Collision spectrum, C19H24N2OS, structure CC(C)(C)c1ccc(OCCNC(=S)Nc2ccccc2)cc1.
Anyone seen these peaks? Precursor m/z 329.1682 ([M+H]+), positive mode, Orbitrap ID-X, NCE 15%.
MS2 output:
> 30 % | 179.064 [C9H11N2S+],194.154 [C12H20NO+],329.168 [C19H25N2OS+]
5–30 % | 44.049 [C2H6N+]
≤ 5 % | 94.065 [C6H8N+],138.091 [C8H12NO+],273.105 [C15H17N2OS+]
